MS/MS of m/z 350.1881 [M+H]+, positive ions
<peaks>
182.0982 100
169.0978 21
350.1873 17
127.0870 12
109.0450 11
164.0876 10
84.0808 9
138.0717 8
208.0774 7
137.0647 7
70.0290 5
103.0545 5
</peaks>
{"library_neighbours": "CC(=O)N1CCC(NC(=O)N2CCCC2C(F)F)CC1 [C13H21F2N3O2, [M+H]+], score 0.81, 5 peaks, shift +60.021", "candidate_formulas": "C18H24FN3O3 (+1.9 ppm), C13H22F3N7O (-8.5 ppm), C16H23F4N3O (+8.9 ppm); 39 CHNOPSFCl formulas within 10 ppm", "formula": "C18H24FN3O3", "smiles": "CC(=O)N1CCC(NC(=O)N2CCOC(c3ccccc3F)C2)CC1", "instrument": "Bruker timsTOF Pro 2", "collision_energy": "20/40/60 eV combined", "ccs": "182.8"}
